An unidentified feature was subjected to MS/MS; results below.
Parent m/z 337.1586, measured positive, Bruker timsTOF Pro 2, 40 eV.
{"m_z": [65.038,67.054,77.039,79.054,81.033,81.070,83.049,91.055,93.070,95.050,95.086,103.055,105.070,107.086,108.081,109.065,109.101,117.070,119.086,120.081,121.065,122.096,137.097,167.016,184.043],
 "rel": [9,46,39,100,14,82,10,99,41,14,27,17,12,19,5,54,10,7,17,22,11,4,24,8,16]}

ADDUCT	[M+H]+
FORMULA	C17H24N2O3S
SMILES	NS(=O)(=O)c1ccc(CCNC2C3CCOC3C23CCC3)cc1
